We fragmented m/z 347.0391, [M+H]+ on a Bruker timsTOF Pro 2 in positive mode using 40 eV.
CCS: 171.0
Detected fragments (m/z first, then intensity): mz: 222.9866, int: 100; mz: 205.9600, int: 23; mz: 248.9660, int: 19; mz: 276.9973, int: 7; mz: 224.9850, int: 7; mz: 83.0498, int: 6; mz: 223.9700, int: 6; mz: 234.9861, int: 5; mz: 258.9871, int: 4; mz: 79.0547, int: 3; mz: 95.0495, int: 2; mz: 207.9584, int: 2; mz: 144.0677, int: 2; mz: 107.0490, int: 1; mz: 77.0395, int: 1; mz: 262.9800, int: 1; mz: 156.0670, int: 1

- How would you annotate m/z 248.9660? C10H6BrN2O+
- Which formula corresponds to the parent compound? C16H15BrN2O2
- Functional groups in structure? amide; benzene ring; pyridine; aryl bromide
- Enter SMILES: n1ccc2cc(Br)ccc2c1NC(=O)C1CC12CCOC2
